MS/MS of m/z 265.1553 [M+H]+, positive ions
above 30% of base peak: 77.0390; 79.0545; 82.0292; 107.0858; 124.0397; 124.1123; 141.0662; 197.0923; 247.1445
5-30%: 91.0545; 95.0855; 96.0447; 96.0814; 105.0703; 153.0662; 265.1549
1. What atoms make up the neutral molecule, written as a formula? C14H20N2O3
2. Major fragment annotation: 124.0397 C6H6NO2+, 107.0858 C8H11+, 79.0545 C6H7+
3. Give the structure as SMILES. Cc1cc(CC(=O)N2CCC(O)CC23CCC3)on1
4. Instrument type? Bruker timsTOF Pro 2
5. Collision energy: stepped 20/40/60 eV
6. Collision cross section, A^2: 161.9
